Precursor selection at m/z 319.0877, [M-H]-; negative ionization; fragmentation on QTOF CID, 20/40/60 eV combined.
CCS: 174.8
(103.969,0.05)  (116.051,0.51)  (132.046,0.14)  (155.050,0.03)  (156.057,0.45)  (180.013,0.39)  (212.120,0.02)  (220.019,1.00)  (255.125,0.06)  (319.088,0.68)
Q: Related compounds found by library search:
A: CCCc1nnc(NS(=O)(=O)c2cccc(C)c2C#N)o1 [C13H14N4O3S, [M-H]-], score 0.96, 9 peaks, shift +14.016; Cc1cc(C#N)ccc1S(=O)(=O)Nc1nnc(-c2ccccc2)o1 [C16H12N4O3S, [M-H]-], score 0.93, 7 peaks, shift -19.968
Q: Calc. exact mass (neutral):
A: 320.0943
Q: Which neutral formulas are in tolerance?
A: C12H10F2N8O (+1.3 ppm), C14H16N4O3S (+2.1 ppm), C17H12F4N2 (+4.1 ppm), C15H17N2O4P (+7.4 ppm), C8H16ClF3N6O2 (-8.0 ppm); 74 CHNOPSFCl formulas within 10 ppm
Q: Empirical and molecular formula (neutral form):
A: C14H16N4O3S
Q: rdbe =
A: 9
Q: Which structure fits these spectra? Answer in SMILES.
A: C(c1nnc(NS(=O)(=O)c2cccc(C)c2C#N)o1)C(C)C
